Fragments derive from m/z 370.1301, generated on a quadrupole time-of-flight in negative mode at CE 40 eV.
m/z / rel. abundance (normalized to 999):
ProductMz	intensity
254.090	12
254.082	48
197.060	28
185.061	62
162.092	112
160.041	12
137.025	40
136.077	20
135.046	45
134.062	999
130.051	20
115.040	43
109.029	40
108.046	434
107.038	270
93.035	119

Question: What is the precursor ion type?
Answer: [M-H]-
Question: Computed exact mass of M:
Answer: 371.1369
Question: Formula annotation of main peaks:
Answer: 162.092 C10H12NO-, 134.062 C8H8NO-, 108.046 C6H6NO-, 107.038 C6H5NO-, 93.035 C6H5O-
Question: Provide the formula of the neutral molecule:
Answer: C20H21NO6
Question: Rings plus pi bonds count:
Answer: 11
Question: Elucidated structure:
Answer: CCOc1ccccc1Oc1ccccc1C(=O)N1CCOC(C(=O)O)C1
